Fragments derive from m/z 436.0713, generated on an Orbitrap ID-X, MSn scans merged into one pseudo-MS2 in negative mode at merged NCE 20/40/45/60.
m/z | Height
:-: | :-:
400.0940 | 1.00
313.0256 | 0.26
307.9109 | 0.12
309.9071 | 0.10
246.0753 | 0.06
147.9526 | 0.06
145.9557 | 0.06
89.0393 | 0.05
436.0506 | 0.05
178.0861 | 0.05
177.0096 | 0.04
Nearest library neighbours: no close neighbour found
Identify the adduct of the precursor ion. [M+Cl]-
Neutral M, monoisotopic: 401.1030
Formulas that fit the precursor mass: C11H18ClF2N7O5 (-1.8 ppm), C21H20ClNO5 (-2.7 ppm), C13H22Cl2FN5O4 (-3.5 ppm), C12H21F2N5O4S2 (+4.0 ppm); 89 CHNOPSFCl formulas within 5 ppm
So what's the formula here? C21H20ClNO5
Which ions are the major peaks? 400.0940 C21H19ClNO5-; 313.0256 C17H10ClO4-; 246.0753 C13H12NO4-
Neutral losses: ClH (hydrogen chloride) to 400.0940
What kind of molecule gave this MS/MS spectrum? Phenylpropanoids and polyketides > Flavonoids > Flavones
Deduced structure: CN1CCC(c2c(O)cc(O)c3c(=O)cc(-c4ccccc4Cl)oc23)C1CO
Any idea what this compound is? riviciclib
